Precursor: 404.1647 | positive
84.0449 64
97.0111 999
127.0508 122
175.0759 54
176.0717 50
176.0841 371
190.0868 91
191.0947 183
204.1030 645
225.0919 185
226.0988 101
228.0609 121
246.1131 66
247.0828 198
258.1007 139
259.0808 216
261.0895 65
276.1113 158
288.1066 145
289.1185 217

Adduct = [M+H]+
Neutral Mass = 403.1566
Candidate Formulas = C20H25N3O4S (+2.1 ppm), C17H27ClFN5OS (-8.6 ppm), C16H21N9O2S (+8.8 ppm); 120 CHNOPSFCl formulas within 10 ppm
Formula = C20H25N3O4S
Fragments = 289.1185 C15H17N2O4+; 288.1066 C16H18NO2S+; 259.0808 C15H15O2S+; 204.1030 C12H14NO2+; 191.0947 C11H13NO2+; 190.0868 C11H12NO2+; 127.0508 C5H7N2O2+; 97.0111 C5H5S+
Smiles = CNC(=O)NC(=O)CCN1CCc2cc(OC)c(OC)cc2C1c1cccs1
Instrument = Bruker timsTOF Pro 2
Collision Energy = 40 eV
Ccs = 199.3
